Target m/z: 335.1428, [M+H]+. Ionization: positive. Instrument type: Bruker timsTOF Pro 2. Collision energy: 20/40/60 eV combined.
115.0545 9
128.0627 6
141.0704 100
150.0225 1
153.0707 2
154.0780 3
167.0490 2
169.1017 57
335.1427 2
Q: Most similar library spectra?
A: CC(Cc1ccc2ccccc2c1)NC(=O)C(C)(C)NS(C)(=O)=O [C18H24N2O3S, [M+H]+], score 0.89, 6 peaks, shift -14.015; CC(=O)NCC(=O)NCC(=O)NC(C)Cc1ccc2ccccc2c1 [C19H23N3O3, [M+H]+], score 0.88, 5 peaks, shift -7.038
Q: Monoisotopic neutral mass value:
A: 334.1351
Q: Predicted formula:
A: C17H22N2O3S
Q: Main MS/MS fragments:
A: 169.1017 C13H13+; 154.0780 C12H10+; 141.0704 C11H9+; 128.0627 C10H8+
Q: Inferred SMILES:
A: CC(Cc1ccc2ccccc2c1)NC(=O)CS(=O)(=O)N(C)C
Q: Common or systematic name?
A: 2-(dimethylsulfamoyl)-N-[1-(naphthalen-2-yl)propan-2-yl]acetamide
